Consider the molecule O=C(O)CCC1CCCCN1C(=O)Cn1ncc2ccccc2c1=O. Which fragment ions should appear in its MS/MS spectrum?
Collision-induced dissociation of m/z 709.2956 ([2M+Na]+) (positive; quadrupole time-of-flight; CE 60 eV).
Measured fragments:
162.0900 7 (C8H13NNaO+), 227.0436 13, 366.1433 100 (C18H21N3NaO4+).
